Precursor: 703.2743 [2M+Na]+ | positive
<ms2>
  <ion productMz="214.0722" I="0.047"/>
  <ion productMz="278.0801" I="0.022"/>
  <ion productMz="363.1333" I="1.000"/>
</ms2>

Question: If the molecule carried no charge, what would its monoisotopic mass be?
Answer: 340.1423
Question: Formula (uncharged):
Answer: C19H20N2O4
Question: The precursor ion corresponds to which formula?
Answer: C38H40N4NaO8+
Question: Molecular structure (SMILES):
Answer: CNC(=O)C1CN(Cc2ccc3c(c2)OCCO3)c2ccccc2O1
Question: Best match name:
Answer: 4-[(2,3-dihydro-1,4-benzodioxin-6-yl)methyl]-N-methyl-3,4-dihydro-2H-1,4-benzoxazine-2-carboxamide
Question: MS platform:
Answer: Bruker timsTOF Pro 2
Question: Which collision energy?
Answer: 60 eV
Question: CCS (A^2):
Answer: 249.7
